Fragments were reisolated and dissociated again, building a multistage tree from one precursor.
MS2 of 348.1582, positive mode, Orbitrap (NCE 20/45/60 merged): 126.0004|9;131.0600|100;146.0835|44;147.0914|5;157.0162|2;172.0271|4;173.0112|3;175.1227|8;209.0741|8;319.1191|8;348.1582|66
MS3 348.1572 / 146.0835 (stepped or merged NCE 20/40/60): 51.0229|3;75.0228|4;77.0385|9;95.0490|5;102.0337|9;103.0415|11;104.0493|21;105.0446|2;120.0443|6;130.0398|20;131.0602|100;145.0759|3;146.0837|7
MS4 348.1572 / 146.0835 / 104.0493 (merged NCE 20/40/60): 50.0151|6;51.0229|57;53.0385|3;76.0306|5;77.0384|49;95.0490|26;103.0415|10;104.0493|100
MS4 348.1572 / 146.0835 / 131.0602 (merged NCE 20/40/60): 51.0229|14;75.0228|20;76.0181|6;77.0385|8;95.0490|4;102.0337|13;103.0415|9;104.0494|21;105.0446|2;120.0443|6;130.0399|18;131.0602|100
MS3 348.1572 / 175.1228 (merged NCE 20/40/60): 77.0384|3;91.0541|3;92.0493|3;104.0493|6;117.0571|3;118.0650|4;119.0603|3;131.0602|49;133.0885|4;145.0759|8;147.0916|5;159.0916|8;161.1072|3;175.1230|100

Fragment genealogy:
C17H23ClN5O+, minus C8H13ClN3O gives C9H10N2+, minus C2H4N gives C7H6N+
C17H23ClN5O+, minus C8H13ClN3O gives C9H10N2+, minus CH3 gives C8H7N2+
C17H23ClN5O+, minus C6H8ClN3O gives C11H15N2+
Selected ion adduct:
[M+H]+
What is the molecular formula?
C17H22ClN5O
Compound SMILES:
CCN(CC)c1ccc(C=NNC(=O)c2c(Cl)c(C)nn2C)cc1
So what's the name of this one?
4-chloro-N'-[4-(diethylamino)benzylidene]-1,3-dimethyl-1H-pyrazole-5-carbohydrazide
